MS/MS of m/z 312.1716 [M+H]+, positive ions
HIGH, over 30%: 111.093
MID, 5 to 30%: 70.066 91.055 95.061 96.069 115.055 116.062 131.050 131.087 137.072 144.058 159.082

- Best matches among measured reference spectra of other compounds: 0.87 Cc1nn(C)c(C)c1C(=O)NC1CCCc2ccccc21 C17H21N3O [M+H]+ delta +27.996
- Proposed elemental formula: C18H21N3O2
- Identify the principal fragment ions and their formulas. 137.072 C7H9N2O+; 111.093 C6H11N2+; 91.055 C7H7+
- Index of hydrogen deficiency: 10
- Which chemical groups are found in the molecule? amide; benzene ring; furan; pyrazole
- Assigned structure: Cc1nn(C)c(C)c1C(=O)NC(C)c1oc2ccccc2c1C
- Instrument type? Bruker timsTOF Pro 2
- Which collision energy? 60 eV
- Collision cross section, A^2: 182.1
